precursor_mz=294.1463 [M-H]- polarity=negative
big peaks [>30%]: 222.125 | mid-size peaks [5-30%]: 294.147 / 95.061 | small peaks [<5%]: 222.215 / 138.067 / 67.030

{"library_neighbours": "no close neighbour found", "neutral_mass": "295.1532", "candidate_formulas": "C14H21N3O4 (+1.3 ppm), C12H26FN3S2 (-5.6 ppm), C15H22FN3S (+5.9 ppm); 19 CHNOPSFCl formulas within 10 ppm", "formula": "C14H21N3O4", "groups": "carboxylic acid, amide, pyrazole", "smiles": "CCn1cc(C(=O)N(CCC(=O)O)CC2CCCO2)cn1", "instrument": "Bruker timsTOF Pro 2", "collision_energy": "stepped 20/40/60 eV", "ccs": "174.4"}
